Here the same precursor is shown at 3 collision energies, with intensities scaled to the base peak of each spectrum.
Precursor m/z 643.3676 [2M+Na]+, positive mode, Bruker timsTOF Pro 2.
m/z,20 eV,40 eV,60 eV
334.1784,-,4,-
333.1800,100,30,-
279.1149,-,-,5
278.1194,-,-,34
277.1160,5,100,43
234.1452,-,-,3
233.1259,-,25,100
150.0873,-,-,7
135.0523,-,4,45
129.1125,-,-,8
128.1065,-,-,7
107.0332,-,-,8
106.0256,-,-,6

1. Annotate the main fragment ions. 277.1160 C12H18N2NaO4+, 233.1259 C11H18N2NaO2+, 135.0523 C5H8N2NaO+
2. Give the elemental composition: C16H26N2O4
3. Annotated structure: CCC(CC)(C(=O)NCc1cc(C)on1)C(=O)OC(C)(C)C
4. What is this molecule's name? tert-butyl 2-ethyl-2-{[(5-methyl-1,2-oxazol-3-yl)methyl]carbamoyl}butanoate
